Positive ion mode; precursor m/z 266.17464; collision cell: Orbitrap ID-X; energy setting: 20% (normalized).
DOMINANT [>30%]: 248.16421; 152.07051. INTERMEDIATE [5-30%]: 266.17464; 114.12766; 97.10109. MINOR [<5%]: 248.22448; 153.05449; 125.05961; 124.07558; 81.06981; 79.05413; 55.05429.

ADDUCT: [M+H]+
FORMULA: C15H23NO3
GROUPS: carboxylic acid; amide
SMILES: N(C(=O)C1CC=CCC1C(=O)O)C1CCC(C)CC1
